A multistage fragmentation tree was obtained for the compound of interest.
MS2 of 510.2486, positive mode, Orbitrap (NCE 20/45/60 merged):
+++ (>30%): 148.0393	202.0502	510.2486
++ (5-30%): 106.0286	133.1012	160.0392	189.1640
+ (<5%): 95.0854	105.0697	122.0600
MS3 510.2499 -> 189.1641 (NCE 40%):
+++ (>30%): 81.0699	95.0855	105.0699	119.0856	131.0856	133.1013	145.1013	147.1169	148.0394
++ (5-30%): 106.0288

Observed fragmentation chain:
C29H36NO7+ -(C15H15NO7)-> C14H21+
State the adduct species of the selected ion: [M+H]+. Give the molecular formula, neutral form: C29H35NO7. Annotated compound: Pyripyropene O. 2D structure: CC(=O)OCC1(C)C(OC(C)=O)CCC2(C)C3Cc4c(cc(-c5cccnc5)oc4=O)OC3(C)CCC12. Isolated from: Aspergillus fumigatus.
